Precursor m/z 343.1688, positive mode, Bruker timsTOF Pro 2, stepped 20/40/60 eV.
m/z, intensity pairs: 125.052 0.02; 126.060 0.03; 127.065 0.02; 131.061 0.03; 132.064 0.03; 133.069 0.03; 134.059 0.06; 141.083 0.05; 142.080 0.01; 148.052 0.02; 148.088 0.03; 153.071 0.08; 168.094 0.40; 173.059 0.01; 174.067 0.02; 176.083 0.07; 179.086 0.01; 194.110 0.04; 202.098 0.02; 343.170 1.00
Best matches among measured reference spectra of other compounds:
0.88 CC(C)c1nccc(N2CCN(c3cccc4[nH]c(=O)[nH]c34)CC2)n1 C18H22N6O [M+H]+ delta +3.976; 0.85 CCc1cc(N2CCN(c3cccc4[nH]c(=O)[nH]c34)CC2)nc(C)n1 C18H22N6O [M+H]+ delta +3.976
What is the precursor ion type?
[M+H]+
Formula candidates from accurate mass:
C17H19FN6O (+3.2 ppm), C14H25F3N2O2S (+7.7 ppm), C18H24F2O4 (-8.0 ppm); 53 CHNOPSFCl formulas within 10 ppm
Provide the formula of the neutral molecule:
C17H19FN6O
Canonical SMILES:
c1(=O)[nH]c2cccc(N3CCN(c4ncnc(CC)c4F)CC3)c2[nH]1
